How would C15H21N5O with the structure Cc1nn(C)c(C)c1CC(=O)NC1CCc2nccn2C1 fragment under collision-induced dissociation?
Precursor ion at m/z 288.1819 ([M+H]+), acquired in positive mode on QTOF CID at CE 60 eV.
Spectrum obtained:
- pic 81.045 intensité 7
- pic 82.053 intensité 11
- pic 95.061 intensité 9
- pic 106.053 intensité 16
- pic 119.061 intensité 12
- pic 121.077 intensité 23
- pic 123.092 intensité 100
